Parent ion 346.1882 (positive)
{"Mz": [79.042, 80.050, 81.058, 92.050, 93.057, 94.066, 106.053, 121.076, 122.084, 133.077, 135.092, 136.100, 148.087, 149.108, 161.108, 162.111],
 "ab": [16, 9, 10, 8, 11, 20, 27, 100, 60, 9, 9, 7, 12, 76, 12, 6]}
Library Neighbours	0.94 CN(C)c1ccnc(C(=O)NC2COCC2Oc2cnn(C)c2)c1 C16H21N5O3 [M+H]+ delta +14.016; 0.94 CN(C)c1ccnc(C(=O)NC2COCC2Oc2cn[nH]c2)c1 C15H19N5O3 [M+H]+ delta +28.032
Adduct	[M+H]+
Formula	C17H23N5O3
Smiles	CCn1cc(OC2COCC2NC(=O)c2cc(N(C)C)ccn2)cn1
Instrument	Bruker timsTOF Pro 2
Collision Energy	60 eV
Ccs	182.7
